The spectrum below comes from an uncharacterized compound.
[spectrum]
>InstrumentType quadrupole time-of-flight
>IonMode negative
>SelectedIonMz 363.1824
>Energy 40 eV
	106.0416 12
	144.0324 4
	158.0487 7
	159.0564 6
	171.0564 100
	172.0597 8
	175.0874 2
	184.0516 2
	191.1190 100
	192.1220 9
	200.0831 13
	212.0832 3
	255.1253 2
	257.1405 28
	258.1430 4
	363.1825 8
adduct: [M-H]-
formula: C21H24N4O2
smiles: O=c1[nH]c(CCN2CCN(Cc3cccc(O)c3)CC2)nc2ccccc12
name: 2-(2-{4-[(3-hydroxyphenyl)methyl]piperazin-1-yl}ethyl)-3,4-dihydroquinazolin-4-one
